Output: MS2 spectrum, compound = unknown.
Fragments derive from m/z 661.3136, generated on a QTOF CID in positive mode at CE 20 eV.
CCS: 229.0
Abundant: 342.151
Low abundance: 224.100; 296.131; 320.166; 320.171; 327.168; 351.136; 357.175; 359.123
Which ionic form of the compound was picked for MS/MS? [2M+Na]+. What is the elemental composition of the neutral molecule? C13H20F3N5O. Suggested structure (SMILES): C(=O)(NCc1cnn(C)c1)N1CCCN(CC(F)(F)F)CC1.
